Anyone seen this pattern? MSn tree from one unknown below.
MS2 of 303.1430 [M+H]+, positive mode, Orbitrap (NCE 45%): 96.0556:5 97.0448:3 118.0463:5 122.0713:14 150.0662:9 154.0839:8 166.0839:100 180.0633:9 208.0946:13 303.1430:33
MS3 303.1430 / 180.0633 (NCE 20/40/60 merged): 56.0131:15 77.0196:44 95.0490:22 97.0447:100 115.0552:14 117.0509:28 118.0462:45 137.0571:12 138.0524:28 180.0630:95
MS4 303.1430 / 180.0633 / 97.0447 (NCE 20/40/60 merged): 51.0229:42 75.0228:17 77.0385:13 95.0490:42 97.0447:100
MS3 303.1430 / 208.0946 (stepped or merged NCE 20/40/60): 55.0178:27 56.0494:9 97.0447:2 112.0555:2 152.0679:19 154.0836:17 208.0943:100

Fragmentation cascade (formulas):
C13H18F3N4O+, minus C6H9N3 gives C7H9F3NO+, minus CH3F2NO gives C6H6F+
C13H18F3N4O+, minus C4H5N3 gives C9H13F3NO+
{"formula": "C13H17F3N4O", "smiles": "O=C(C1CCc2nncn2C1)N1CCC(C(F)(F)F)CC1"}
